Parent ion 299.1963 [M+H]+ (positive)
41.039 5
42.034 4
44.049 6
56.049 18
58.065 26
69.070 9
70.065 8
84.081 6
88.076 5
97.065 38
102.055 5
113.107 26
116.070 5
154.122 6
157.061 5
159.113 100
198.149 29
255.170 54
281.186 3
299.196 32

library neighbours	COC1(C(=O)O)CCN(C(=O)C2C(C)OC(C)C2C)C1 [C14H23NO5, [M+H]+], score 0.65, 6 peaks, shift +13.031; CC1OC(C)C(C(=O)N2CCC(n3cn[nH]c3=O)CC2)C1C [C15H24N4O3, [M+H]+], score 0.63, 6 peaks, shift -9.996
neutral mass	298.1893
formula	C15H26N2O4
smiles	CC1OC(C)C(C(=O)N2CCCN(CC(=O)O)CC2)C1C
instrument	Orbitrap ID-X, MSn scans merged into one pseudo-MS2
collision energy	merged NCE 20/30/40/60
